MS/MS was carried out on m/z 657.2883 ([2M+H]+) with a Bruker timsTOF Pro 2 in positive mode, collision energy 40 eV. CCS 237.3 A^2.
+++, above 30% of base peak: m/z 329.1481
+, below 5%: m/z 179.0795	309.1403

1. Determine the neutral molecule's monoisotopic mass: 328.1399
2. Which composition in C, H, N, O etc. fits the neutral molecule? C16H19F3N2O2
3. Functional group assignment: amide; benzene ring; trifluoromethyl
4. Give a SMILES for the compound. CNC(=O)c1cccc(C(=O)NC2(C(F)(F)F)CCCCC2)c1
